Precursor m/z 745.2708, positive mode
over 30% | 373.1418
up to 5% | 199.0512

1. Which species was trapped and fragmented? [2M+H]+
2. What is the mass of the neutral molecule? 372.1335
3. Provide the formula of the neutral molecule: C20H16N6O2
4. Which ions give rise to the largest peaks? 373.1418 C20H17N6O2+, 199.0512 C11H7N2O2+
5. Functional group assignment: amide, benzene ring
6. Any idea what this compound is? N-[3-(4-methyl-4H-1,2,4-triazol-3-yl)phenyl]-6-oxo-1-phenyl-1,6-dihydropyridazine-3-carboxamide
7. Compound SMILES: c1ccccc1-n1nc(C(=O)Nc2cccc(-c3nncn3C)c2)ccc1=O
8. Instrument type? Bruker timsTOF Pro 2
9. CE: 40 eV
10. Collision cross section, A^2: 267.5
